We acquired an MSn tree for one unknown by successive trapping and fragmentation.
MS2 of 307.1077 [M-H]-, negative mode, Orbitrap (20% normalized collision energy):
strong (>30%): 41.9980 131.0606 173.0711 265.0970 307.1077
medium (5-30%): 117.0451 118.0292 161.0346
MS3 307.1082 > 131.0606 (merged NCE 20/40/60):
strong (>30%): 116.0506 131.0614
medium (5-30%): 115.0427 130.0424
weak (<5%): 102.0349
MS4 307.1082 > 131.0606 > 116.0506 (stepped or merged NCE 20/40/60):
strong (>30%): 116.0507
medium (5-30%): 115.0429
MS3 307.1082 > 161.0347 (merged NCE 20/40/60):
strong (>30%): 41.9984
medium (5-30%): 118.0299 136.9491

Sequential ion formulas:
C18H15N2O3- -(C10H8O3)-> C8H7N2- -(HN)-> C8H6N-
C18H15N2O3- -(C10H10O)-> C8H5N2O2-
1. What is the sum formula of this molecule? C18H16N2O3
2. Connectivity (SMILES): C#CCOc1ccccc1C=NNC(=O)C(O)c1ccccc1
3. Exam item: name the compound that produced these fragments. 2-hydroxy-2-phenyl-N'-[2-(2-propynyloxy)benzylidene]acetohydrazide
